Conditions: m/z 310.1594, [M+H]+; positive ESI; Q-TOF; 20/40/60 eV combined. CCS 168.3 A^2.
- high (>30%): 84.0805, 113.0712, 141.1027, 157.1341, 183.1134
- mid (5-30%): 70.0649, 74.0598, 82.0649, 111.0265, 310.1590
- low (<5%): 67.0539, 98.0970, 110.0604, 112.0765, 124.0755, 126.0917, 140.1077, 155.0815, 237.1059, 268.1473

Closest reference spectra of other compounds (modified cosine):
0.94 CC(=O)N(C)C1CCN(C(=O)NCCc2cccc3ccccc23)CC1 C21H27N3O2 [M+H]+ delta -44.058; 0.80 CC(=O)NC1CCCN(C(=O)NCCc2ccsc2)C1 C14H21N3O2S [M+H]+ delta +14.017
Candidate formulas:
C20H20FNO (-2.5 ppm), C14H28ClNO2S (-2.6 ppm), C15H23N3O2S (+3.3 ppm), C11H23N3O7 (-4.8 ppm), C12H21F2N3O4 (+6.8 ppm); 27 CHNOPSFCl formulas within 10 ppm
Based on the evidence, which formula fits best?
C15H23N3O2S
Is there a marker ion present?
84.0805 = tetrahydropyridinium (piperidine type)
Translate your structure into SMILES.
CC(=O)N(C)C1CCN(C(=O)NCCc2ccsc2)CC1
